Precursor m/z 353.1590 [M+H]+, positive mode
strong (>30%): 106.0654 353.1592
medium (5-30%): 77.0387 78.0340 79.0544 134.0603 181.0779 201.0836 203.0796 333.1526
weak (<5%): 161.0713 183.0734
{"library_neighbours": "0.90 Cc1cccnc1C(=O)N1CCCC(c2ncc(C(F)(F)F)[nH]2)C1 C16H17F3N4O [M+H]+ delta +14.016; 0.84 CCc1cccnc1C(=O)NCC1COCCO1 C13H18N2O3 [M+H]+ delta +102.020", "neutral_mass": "352.1511", "formula": "C17H19F3N4O", "precursor_ion": "C17H20F3N4O+", "smiles": "CCc1cccnc1C(=O)N1CCCC(c2ncc(C(F)(F)F)[nH]2)C1", "name": "3-ethyl-2-{3-[5-(trifluoromethyl)-1H-imidazol-2-yl]piperidine-1-carbonyl}pyridine", "instrument": "Bruker timsTOF Pro 2", "collision_energy": "20/40/60 eV combined", "ccs": "172.5"}
